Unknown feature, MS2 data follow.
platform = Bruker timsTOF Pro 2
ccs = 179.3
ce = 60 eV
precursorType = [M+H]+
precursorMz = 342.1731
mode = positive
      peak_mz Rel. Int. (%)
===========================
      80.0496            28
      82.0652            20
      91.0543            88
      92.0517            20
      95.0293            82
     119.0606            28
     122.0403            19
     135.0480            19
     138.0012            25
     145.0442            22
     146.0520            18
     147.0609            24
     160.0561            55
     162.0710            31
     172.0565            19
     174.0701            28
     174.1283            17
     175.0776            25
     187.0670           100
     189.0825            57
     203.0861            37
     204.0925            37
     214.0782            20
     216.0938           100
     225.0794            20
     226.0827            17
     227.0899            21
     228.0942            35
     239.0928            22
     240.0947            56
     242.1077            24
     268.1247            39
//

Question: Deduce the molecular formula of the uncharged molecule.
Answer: C18H20FN5O
Question: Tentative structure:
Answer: Cc1cc(-c2cccc(F)c2)nnc1N1CCC2C(C1)NC(=O)N2C
